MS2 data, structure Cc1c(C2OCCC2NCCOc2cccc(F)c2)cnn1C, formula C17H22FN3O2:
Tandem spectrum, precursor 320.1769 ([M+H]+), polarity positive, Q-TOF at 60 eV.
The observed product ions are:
# intense (above 30% of base peak)
109.0768	121.0765	123.0925	133.0768
# moderate (5-30%)
95.0608	109.0455	134.0750	150.1032
CCS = 173.8
